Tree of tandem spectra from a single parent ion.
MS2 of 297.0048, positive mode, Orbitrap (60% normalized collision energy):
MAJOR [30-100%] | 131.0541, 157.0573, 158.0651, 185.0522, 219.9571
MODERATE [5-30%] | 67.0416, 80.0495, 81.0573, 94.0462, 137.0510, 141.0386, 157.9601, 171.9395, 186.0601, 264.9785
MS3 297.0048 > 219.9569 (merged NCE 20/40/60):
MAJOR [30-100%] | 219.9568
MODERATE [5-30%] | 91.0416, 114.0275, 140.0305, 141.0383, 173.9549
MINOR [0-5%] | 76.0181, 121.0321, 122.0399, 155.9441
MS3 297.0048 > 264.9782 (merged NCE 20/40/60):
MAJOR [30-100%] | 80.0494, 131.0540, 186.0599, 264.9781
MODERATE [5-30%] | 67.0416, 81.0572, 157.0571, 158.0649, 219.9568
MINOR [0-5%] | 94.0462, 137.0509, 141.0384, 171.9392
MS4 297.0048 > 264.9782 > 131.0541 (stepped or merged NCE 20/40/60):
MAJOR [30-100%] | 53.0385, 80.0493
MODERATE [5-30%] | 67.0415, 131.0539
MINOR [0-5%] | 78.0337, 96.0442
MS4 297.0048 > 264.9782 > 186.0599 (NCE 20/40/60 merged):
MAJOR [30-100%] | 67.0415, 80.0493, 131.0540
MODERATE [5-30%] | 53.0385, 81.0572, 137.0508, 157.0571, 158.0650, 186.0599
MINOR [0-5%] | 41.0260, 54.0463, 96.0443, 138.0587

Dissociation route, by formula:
C9H12BrF2N2O2+ -(C2H7NO2)-> C7H5BrF2N+
C9H12BrF2N2O2+ -(CH4O)-> C8H8BrF2N2O+ -(Br)-> C8H8F2N2O+
- What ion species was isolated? [M+H]+
- Candidate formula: C9H11BrF2N2O2
- Top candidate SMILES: COC(=O)c1cc(Br)cn1CC(F)(F)CN
